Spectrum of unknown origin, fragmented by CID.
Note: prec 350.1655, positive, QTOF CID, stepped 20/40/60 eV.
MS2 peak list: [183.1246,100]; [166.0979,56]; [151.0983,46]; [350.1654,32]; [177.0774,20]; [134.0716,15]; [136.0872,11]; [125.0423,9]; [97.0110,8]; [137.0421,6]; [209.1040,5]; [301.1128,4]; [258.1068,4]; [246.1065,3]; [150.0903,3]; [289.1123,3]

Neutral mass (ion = [M+H]+): 350.1655 - 1.0073 = 349.1582 Da.
10 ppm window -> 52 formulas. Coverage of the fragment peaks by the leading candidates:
C13H24FN5O3S -0.5 ppm, 89%
C11H18F3N9O -1.2 ppm, 86%
C16H23N5O2S +2.8 ppm, 100%
C13H21F2N5O4 +5.9 ppm, 84%
Result: C16H23N5O2S explains the most MS/MS signal at +2.8 ppm, RDBE 8.
How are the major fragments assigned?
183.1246 C8H15N4O+, loss of C8H9NOS
177.0774 C8H9N4O+, loss of C8H15NOS
166.0979 C8H12N3O+, loss of C8H12N2OS
151.0983 C7H11N4+, loss of C9H13NO2S
134.0716 C7H8N3+, loss of C9H16N2O2S
Possible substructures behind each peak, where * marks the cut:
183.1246 *NC1CCCn2nc(COC)nc21
177.0774 *Cc1nc2n(n1)CCCC2NC(*)=O
166.0979 *C1CCCn2nc(COC)nc21
151.0983 *Cc1nc2n(n1)CCCC2N*
Confirmed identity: 3-[2-(methoxymethyl)-5H,6H,7H,8H-[1,2,4]triazolo[1,5-a]pyridin-8-yl]-1-[2-(thiophen-2-yl)propyl]urea, C16H23N5O2S, COCc1nc2n(n1)CCCC2NC(=O)NCC(C)c1cccs1
